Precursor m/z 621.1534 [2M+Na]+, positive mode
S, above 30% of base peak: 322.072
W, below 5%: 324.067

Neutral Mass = 299.0827
Formula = C13H17NO5S
Fragments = 322.072 C13H17NNaO5S+
Instrument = Bruker timsTOF Pro 2
Collision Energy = 40 eV
Ccs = 238.5
